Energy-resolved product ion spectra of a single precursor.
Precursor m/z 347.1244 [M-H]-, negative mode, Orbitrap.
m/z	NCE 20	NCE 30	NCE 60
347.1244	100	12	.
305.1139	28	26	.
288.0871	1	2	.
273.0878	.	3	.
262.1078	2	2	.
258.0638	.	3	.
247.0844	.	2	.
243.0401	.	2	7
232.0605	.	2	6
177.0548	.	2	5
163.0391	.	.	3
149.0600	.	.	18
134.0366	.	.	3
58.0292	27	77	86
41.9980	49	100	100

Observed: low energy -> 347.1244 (C17H19N2O6-) base peak; high energy -> 41.9980 (CNO-) base peak.
{"formula": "C17H20N2O6", "smiles": "COC(=O)C1=C(C)NC(=O)N(C(C)=O)C1c1ccc(OC)c(OC)c1"}
